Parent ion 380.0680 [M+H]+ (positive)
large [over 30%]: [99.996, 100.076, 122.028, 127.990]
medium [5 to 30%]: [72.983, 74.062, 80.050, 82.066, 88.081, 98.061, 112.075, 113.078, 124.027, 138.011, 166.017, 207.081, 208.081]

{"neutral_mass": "379.0605", "formula": "C13H18ClN3O6S", "precursor_ion": "C13H19ClN3O6S+", "fragments": "207.081 C7H15N2O3S+, 166.017 C4H8NO4S+, 127.990 C5H3ClNO+, 122.028 C3H8NO2S+, 100.076 C5H10NO+, 99.996 C4H3ClN+, 98.061 C5H8NO+, 82.066 C5H8N+", "diagnostic_ions": "100.076 = methylene-morpholinium", "smiles": "CS(=O)(=O)N(CC(=O)O)CC1CN(C(=O)c2cc(Cl)c[nH]2)CCO1", "name": "2-(N-{[4-(4-chloro-1H-pyrrole-2-carbonyl)morpholin-2-yl]methyl}methanesulfonamido)acetic acid", "instrument": "Bruker timsTOF Pro 2", "collision_energy": "60 eV", "ccs": "178.4"}
